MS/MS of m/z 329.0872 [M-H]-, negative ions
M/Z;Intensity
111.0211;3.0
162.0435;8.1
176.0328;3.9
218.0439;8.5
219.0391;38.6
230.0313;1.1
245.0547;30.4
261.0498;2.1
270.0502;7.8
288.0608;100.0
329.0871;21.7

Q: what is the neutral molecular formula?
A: C13H13F3N4O3
Q: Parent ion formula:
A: C13H12F3N4O3-
Q: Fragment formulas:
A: 245.0547 C10H8F3N2O2-; 219.0391 C8H6F3N2O2-; 218.0439 C9H7F3NO2-; 176.0328 C7H5F3NO-; 162.0435 C8H6N2O2-
Q: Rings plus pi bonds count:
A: 8
Q: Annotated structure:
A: Cc1noc(C(C)NC(=O)c2ccc(OCC(F)(F)F)nc2)n1
Q: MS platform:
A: Bruker timsTOF Pro 2
Q: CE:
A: 20 eV
Q: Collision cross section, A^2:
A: 179.1
